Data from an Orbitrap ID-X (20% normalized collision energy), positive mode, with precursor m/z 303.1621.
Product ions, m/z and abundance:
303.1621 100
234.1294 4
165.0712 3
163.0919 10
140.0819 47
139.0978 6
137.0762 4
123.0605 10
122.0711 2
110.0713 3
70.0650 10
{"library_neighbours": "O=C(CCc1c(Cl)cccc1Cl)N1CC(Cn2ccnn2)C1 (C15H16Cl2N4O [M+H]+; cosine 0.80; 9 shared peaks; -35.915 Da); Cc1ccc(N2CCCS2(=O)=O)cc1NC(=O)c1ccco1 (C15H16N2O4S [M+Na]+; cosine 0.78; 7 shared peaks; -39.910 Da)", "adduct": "[M+H]+", "neutral_mass": "302.1543", "formula": "C16H19FN4O", "smiles": "Fc1ccc(CCC(=O)N2CC(Cn3ccnn3)C2)cc1C"}
